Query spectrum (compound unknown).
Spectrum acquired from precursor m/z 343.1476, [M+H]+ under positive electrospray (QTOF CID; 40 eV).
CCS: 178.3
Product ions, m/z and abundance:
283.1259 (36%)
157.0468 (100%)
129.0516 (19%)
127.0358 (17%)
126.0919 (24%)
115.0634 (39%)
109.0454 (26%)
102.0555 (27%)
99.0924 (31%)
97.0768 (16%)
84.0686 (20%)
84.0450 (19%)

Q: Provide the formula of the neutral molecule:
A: C16H20F2N2O4
Q: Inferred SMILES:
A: CC(Oc1cccc(F)c1F)C(=O)N1CCN(CCC(=O)O)CC1
